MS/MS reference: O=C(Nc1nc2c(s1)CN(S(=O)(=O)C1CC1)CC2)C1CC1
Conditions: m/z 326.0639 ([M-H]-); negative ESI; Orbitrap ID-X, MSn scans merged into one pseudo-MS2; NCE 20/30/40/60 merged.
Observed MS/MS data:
strong (>30%): 125.0178 193.0443
medium (5-30%): 109.0408 83.9914 44.9978 56.9804 81.9757
weak (<5%): 50.0035 65.0145 326.0654 41.0144 68.0016 82.9835
